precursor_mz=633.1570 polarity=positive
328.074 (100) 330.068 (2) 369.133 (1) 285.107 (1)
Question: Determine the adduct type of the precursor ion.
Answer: [2M+Na]+
Question: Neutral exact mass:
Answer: 305.0834
Question: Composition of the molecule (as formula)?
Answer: C14H15N3O3S
Question: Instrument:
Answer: Bruker timsTOF Pro 2
Question: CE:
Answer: 40 eV
Question: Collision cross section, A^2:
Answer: 245.9
